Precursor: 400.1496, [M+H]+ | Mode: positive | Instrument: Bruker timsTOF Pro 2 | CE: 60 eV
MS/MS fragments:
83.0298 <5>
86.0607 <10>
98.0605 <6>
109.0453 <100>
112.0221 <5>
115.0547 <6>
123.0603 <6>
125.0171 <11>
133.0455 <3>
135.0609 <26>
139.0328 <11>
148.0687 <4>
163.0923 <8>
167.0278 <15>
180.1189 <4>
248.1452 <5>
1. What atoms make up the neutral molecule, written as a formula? C21H22FN3O2S
2. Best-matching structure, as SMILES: c1ccc(-c2noc(CCCC(=O)N3CCCC3Cc3ccc(F)cc3)n2)s1
